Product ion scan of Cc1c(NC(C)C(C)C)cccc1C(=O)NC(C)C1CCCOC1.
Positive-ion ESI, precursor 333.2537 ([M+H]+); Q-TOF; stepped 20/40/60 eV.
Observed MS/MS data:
[79.0552,4%] C6H7+
[106.0659,15%] C7H8N+
[133.0913,3%] C9H11N+
[134.0608,5%] C8H8NO+
[134.0972,3%] C9H12N+
[176.1442,11%] C12H18N+
[204.1394,100%] C13H18NO+
[333.2545,8%] C20H33N2O2+
